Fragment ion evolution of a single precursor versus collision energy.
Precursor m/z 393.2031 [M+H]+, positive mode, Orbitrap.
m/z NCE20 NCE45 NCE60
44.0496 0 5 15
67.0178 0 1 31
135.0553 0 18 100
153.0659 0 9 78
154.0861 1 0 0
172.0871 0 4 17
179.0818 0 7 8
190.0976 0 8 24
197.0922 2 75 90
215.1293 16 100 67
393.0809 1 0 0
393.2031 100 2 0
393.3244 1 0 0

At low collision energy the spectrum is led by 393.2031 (C21H25N6O2+); at high energy, 135.0553 (C7H7N2O+) takes over.
What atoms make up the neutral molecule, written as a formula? C21H24N6O2. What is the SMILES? CC1Cc2c(C(=O)N3CCn4c(Cc5ccccc5)nnc4C3)n[nH]c2C(C)O1.
